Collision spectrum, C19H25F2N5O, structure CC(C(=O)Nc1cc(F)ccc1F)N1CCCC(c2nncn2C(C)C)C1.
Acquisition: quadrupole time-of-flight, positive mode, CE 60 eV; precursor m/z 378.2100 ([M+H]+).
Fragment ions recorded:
82.066:83 84.082:57 92.050:31 96.056:447 108.056:50 108.081:93 109.077:29 110.097:798 120.056:38 121.064:35 122.072:479 124.087:101 136.088:267 138.103:139 142.046:76 151.099:64 164.119:87 177.114:35 179.130:999 221.176:57
